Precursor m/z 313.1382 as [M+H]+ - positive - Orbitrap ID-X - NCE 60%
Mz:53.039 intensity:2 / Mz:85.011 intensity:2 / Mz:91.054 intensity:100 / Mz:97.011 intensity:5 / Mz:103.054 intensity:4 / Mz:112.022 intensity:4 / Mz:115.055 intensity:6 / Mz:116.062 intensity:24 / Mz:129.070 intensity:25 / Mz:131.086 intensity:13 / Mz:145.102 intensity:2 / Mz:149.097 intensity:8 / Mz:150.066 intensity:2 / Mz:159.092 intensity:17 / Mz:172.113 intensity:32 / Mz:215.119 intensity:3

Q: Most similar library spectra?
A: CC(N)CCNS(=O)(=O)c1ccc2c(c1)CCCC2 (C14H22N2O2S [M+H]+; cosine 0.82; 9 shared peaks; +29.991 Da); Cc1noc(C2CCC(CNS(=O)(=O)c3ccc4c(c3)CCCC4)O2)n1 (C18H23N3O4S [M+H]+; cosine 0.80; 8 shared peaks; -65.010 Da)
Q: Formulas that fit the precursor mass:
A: C10H22ClFN6S (+3.2 ppm), C12H19F3N2O4 (+3.9 ppm), C18H20N2OS (+4.1 ppm), C13H26FO3PS (-4.8 ppm); 18 CHNOPSFCl formulas within 5 ppm
Q: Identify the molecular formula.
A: C18H20N2OS
Q: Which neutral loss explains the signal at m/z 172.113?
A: C6H7NOS
Q: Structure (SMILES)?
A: CC(=NNC(=O)Cc1cccs1)c1ccc2c(c1)CCCC2
